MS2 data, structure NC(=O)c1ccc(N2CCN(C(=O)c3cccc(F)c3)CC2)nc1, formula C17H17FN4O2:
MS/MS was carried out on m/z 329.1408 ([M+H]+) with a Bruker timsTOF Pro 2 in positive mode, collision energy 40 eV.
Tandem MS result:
75.0233/3 (C6H3+),
95.0298/33 (C6H4F+),
123.0248/100 (C7H4FO+),
166.0670/3 (C9H9FNO+),
190.0980/7 (C10H12N3O+),
192.0820/5 (C11H11FNO+),
312.1148/4 (C17H15FN3O2+)
Collision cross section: 176.5
